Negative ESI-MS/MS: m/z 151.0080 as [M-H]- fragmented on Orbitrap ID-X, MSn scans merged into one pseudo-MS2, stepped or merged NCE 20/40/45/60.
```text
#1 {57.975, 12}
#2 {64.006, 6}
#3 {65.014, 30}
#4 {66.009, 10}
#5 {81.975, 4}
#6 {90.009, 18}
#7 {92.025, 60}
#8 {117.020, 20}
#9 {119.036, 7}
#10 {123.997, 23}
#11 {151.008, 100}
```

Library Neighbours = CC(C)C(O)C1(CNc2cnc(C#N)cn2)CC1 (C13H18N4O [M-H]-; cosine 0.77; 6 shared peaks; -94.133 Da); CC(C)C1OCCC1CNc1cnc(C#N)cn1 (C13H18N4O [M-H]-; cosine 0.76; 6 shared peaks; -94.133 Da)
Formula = C5H4N4S
Fragments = 119.036 C5H3N4-, 117.020 C5HN4-
Class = Organoheterocyclic compounds > Imidazopyrimidines > Purines and purine derivatives
Groups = thiol; imidazole; pyrimidine
Smiles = Sc1ncnc2nc[nH]c12
Name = mercaptopurine
